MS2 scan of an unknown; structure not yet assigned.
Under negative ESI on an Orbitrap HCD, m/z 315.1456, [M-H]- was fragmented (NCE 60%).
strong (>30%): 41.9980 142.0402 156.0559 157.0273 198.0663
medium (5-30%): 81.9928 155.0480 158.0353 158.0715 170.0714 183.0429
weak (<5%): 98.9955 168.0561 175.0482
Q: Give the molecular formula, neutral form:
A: C16H20N4O3
Q: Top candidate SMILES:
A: CC1Nc2cc(C#N)ccc2NC(=O)C1NC(=O)OC(C)(C)C
